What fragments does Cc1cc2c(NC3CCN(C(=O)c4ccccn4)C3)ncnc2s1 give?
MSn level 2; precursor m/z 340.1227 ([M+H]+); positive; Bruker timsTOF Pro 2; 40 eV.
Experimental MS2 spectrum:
strong (>30%): 261.0814 [C12H13N4OS+] 190.0443 [C9H8N3S+] 78.0343 [C5H4N+] 106.0293 [C6H4NO+] 218.0755 [C11H12N3S+]
medium (5-30%): 340.1234 [C17H18N5OS+] 175.0872 [C10H11N2O+] 166.0442 [C7H8N3S+] 157.0770 [C10H9N2+] 80.0499 [C5H6N+]
CCS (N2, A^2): 178.6
